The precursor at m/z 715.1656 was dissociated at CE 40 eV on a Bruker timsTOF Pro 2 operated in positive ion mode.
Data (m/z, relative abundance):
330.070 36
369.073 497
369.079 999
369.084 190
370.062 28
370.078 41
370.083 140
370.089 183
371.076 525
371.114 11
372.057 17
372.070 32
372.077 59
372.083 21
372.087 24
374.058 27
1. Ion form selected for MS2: [2M+Na]+
2. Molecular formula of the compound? C18H16ClFN2O2
